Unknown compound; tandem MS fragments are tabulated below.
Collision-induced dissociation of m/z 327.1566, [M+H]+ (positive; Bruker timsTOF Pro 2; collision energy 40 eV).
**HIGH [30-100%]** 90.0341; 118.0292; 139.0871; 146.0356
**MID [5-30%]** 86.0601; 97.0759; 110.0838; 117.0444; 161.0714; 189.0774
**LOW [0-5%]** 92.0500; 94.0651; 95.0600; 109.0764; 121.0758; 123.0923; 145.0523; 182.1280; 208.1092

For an [M+H]+ ion, the uncharged species has mass 327.1566 - 1.0073 = 326.1493 Da.
Of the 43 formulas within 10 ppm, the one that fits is C16H18N6O2 (+0.6 ppm, RDBE 11).
Assigned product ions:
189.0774 C9H9N4O+, loss of C7H10N2O
161.0714 C9H9N2O+, loss of C7H10N4O
146.0356 C7H4N3O+, loss of C9H15N3O
139.0871 C7H11N2O+, loss of C9H8N4O
118.0292 C7H4NO+, loss of C9H15N5O
117.0444 C7H5N2+, loss of C9H14N4O2
110.0838 C6H10N2+, loss of C10H9N4O2
90.0341 C6H4N+, loss of C10H15N5O2
86.0601 C4H8NO+, loss of C12H11N5O
Suggested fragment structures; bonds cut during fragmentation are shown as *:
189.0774 *CCN(*)C(=O)c1ccc2[nH]nnc2c1
146.0356 *C(=O)c1ccc2[nH]nnc2c1
139.0871 *OCC(*)c1c(C)n[nH]c1C
110.0838 *C(*)c1c(C)n[nH]c1C
Note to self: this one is Cc1n[nH]c(C)c1C1COCCN1C(=O)c1ccc2[nH]nnc2c1, C16H18N6O2.
